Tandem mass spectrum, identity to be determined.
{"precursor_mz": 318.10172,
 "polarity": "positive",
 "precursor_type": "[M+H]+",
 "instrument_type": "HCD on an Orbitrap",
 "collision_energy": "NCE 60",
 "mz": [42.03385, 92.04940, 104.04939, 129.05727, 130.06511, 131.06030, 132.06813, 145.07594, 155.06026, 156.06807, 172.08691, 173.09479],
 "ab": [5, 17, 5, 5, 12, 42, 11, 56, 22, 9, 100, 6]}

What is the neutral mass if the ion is [M+H]+? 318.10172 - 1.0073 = 317.0944 Da.
Formula: C14H15N5O2S, -0.6 ppm, RDBE 10 (one of 27 candidates at 5 ppm).
Subformula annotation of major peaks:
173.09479 C10H11N3+, loss of C4H5N2O2S
172.08691 C10H10N3+, loss of C4H6N2O2S
156.06807 C10H8N2+, loss of C4H8N3O2S
155.06026 C10H7N2+, loss of C4H9N3O2S
145.07594 C9H9N2+, loss of C5H7N3O2S
Fragment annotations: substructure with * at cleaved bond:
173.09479 *Nc1cc(C)nn1-c1ccccc1
172.08691 *Nc1cc(C)nn1-c1ccccc1
156.06807 *c1cc(C)nn1-c1ccccc1
155.06026 *c1cc(C)nn1-c1ccccc1
Best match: Cc1cc(NS(=O)(=O)c2cnn(C)c2)n(-c2ccccc2)n1 [C14H15N5O2S]
